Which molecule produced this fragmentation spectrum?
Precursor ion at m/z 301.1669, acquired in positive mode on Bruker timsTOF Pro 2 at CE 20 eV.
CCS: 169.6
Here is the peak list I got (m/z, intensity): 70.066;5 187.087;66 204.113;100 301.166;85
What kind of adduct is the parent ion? [M+H]+
Determine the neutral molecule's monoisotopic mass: 300.1586
What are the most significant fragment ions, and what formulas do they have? 204.113 C11H14N3O+, 187.087 C11H11N2O+, 70.066 C4H8N+
m/z 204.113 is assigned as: C11H14N3O+
Any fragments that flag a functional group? 70.066 = pyrrolinium (proline/pyrrolidine immonium)
Which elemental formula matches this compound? C16H20N4O2
Substructures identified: amide; secondary amine; benzene ring; pyrrolidine
Annotated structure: CC(Cn1ncc2ccccc2c1=O)NC(=O)C1CCCN1
